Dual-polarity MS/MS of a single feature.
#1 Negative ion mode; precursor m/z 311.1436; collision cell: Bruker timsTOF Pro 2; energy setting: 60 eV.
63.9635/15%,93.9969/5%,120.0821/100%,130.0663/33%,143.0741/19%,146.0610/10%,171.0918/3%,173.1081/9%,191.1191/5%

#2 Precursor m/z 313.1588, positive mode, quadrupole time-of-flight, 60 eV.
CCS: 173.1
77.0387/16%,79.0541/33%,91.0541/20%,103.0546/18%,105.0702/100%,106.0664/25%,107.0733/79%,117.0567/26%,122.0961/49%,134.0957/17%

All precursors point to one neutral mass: 312.1509 from 311.1436 as [M-H]-, 312.1515 from 313.1588 as [M+H]+.
1. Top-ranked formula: C15H24N2O3S
2. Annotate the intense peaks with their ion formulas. from the [M+H]+ precursor, 122.0961 C8H12N+; 107.0733 C7H9N+; 106.0664 C7H8N+; 105.0702 C8H9+; 91.0541 C7H7+
3. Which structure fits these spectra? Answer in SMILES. CCCCS(=O)(=O)N(C)CC(=O)Nc1c(C)cccc1C
